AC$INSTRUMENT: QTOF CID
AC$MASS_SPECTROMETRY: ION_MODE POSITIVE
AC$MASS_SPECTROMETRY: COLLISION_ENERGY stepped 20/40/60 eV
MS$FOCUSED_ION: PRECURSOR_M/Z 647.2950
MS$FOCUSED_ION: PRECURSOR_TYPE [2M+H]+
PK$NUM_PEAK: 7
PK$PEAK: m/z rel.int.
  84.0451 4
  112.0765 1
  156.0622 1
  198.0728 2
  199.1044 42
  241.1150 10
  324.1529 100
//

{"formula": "C16H19F2N3O2", "groups": "amide; lactam; aniline nitrogen; benzene ring; piperazine; aryl fluoride", "smiles": "O=C1CCC(CC(=O)N2CCN(c3cccc(F)c3F)CC2)N1"}
